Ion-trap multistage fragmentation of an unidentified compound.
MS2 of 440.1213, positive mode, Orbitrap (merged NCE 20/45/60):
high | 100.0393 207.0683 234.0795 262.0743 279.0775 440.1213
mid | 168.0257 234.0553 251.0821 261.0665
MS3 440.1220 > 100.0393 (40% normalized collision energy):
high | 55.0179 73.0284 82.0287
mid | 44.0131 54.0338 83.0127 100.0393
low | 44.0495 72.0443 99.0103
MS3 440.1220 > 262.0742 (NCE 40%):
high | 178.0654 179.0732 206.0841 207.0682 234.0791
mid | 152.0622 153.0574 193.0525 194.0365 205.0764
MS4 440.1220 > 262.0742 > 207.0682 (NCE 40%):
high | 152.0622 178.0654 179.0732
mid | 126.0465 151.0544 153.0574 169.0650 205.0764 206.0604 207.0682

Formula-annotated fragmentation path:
C23H17F3N3O3+ -(C7H7F3NO)-> C16H10N2O2+ -(C2HNO)-> C14H9NO+
Question: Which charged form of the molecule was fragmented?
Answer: [M+H]+
Question: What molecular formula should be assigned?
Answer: C23H16F3N3O3
Question: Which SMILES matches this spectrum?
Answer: O=C(Nc1cccc(C(F)(F)F)c1)c1cccc2cc(Oc3cc(CO)ncn3)ccc12
